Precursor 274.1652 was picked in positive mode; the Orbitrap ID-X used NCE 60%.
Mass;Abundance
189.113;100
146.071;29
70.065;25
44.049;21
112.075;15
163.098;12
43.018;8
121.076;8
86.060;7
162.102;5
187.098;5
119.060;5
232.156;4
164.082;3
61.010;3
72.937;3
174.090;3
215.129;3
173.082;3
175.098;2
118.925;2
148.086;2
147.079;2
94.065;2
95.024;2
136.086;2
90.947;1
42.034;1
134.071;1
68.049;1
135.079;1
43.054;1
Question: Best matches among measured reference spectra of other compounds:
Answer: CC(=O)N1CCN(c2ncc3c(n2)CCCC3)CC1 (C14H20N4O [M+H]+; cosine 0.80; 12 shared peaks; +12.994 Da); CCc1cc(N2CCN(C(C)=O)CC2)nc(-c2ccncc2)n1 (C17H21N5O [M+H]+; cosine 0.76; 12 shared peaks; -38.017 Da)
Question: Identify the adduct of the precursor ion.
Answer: [M+H]+
Question: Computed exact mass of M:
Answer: 273.1590
Question: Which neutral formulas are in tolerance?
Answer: C9H19F4N5 (+1.0 ppm), C13H23NO5 (+1.1 ppm), C14H27NS2 (-2.1 ppm), C14H19N5O (-3.8 ppm), C6H21ClFN9 (-4.8 ppm)
Question: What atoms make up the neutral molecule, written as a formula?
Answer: C14H19N5O
Question: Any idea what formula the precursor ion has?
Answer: C14H20N5O+
Question: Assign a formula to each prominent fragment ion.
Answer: 189.113 C10H13N4+, 146.071 C8H8N3+, 70.065 C4H8N+
Question: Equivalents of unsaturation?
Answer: 8
Question: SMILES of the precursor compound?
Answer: C1CN(C(C)=O)CCN1c1ncnc2[nH]c(C)c(C)c12
